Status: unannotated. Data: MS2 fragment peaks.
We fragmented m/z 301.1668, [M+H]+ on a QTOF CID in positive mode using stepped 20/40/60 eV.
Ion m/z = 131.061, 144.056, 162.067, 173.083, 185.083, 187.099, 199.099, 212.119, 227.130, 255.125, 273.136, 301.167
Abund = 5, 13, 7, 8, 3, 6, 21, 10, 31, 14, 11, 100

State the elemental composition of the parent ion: C16H21N4O2+. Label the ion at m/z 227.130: C13H15N4+. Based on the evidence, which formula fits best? C16H20N4O2. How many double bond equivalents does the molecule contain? 9. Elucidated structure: CCOC(=O)C1CCCN(c2nc(N)c3ccccc3n2)C1. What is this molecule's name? ethyl 1-(4-aminoquinazolin-2-yl)piperidine-3-carboxylate.
